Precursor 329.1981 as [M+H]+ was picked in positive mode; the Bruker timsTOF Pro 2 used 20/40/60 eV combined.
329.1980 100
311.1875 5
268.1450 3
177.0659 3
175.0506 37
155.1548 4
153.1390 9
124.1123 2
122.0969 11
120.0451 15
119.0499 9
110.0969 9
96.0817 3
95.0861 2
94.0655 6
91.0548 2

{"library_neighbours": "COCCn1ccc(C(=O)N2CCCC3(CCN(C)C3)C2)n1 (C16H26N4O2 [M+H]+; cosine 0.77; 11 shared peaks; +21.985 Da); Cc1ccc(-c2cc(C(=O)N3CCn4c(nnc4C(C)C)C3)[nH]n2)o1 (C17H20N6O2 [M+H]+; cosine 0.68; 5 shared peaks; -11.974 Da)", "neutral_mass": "328.1899", "candidate_formulas": "C16H29N2O3P (-2.3 ppm), C18H24N4O2 (+2.7 ppm), C12H26F2N4O4 (-4.2 ppm), C10H29ClN8S (-4.9 ppm), C14H30ClFN2O3 (-6.3 ppm); 29 CHNOPSFCl formulas within 10 ppm", "formula": "C18H24N4O2", "fragments": "175.0506 C9H7N2O2+, 122.0969 C8H12N+, 120.0451 C7H6NO+, 119.0499 C8H7O+, 110.0969 C7H12N+", "smiles": "Cc1ccc(-c2cc(C(=O)N3CCCC4(CCN(C)C4)C3)[nH]n2)o1"}
